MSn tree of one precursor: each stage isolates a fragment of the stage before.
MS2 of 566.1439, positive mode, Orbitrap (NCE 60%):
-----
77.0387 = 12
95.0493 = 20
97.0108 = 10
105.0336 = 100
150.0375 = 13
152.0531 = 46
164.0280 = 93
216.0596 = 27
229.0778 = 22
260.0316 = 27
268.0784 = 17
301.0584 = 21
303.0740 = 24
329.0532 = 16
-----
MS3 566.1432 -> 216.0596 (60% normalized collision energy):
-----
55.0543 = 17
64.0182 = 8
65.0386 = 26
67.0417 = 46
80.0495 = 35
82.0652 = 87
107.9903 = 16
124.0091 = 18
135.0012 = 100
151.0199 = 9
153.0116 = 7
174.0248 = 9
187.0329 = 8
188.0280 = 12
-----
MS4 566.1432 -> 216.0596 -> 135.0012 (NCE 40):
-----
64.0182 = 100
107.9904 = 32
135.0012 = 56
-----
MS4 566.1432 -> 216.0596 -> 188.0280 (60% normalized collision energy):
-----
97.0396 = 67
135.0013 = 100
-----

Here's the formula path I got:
C29H24N7O2S2+ -(C18H14N4O2S)-> C11H10N3S+ -(C5H7N)-> C6H3N2S+
C29H24N7O2S2+ -(C18H14N4O2S)-> C11H10N3S+ -(C2H4)-> C9H6N3S+
ADDUCT	[M+H]+
FORMULA	C29H23N7O2S2
SMILES	c12sccc1ncnc2N1CCC(c2nc(C(=O)Nc3nc4ccc(C(=O)c5ccccc5)cc4[nH]3)cs2)CC1
